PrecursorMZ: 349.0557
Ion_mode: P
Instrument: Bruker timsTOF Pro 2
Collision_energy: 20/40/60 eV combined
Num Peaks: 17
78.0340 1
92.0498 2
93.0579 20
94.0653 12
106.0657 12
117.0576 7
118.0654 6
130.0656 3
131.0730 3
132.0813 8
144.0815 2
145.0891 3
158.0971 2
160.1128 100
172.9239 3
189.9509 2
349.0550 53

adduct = [M+H]+
neutral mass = 348.0473
precursor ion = C16H18BrN2O2+
fragments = 160.1128 C11H14N+, 94.0653 C6H8N+, 93.0579 C6H7N+
formula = C16H17BrN2O2
rdbe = 9
groups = amide; pyridine; furan; aryl bromide
smiles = c1(Br)ccc(C(=O)NC(c2ccccn2)C2CCCC2)o1
name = 5-bromo-N-[cyclopentyl(pyridin-2-yl)methyl]furan-2-carboxamide
